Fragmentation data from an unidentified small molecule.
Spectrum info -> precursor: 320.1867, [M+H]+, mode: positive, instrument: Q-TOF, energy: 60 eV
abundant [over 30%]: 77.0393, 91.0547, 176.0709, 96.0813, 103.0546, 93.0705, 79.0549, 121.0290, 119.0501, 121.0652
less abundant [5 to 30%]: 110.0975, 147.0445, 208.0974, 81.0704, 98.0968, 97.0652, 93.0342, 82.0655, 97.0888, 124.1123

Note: [M+H]+ assumed; M = 320.1867 - 1.0073 = 319.1794 Da.
Formula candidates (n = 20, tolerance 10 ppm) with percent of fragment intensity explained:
C19H21N5 -0.9 ppm, 71%
C18H25NO4 +3.3 ppm, 100%
C16H22FN5O -4.4 ppm, 92%
C18H26ClN3 -6.6 ppm, 77%
Assigned: C18H25NO4; ppm error +3.3; rings + double bonds 7.
Identify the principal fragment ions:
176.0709 C10H10NO2+, loss of C8H16O2
121.0290 C7H5O2+, loss of C11H21NO2
119.0501 C8H7O+, loss of C10H19NO3
103.0546 C8H7+, loss of C10H19NO4
96.0813 C6H10N+, loss of C12H16O4
93.0705 C7H9+, loss of C11H17NO4
91.0547 C7H7+, loss of C11H19NO4
79.0549 C6H7+, loss of C12H19NO4
77.0393 C6H5+, loss of C12H21NO4; phenyl
Name: 3-{2-[2-(oxan-3-yl)pyrrolidin-1-yl]ethoxy}benzoic acid; Formula: C18H25NO4; SMILES: O=C(O)c1cccc(OCCN2CCCC2C2CCCOC2)c1
